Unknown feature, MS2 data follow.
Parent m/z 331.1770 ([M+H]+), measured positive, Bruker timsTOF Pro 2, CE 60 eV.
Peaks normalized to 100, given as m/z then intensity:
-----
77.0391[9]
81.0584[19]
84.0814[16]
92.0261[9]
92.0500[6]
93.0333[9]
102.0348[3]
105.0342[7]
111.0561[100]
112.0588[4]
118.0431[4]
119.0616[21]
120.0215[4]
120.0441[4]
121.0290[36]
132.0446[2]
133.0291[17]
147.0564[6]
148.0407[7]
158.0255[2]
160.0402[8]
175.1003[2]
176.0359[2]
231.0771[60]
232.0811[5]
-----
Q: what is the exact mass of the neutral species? 330.1692
Parent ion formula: C17H23N4O3+
Assigned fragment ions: 231.0771 C12H11N2O3+; 133.0291 C8H5O2+; 121.0290 C7H5O2+; 111.0561 C5H7N2O+; 93.0333 C6H5O+; 84.0814 C5H10N+; 81.0584 C5H7N+; 77.0391 C6H5+
Give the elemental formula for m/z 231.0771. C12H11N2O3+
The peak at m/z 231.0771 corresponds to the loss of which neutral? C5H12N2
What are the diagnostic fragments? 105.0342 = benzoyl; 77.0391 = phenyl
Which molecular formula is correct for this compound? C17H22N4O3
How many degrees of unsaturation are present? 9
Does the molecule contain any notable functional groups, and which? amide; secondary amine; benzene ring; pyrrolidine
Annotation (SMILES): CCc1nc(COc2ccc(C(=O)NCC3CCCN3)cc2)no1
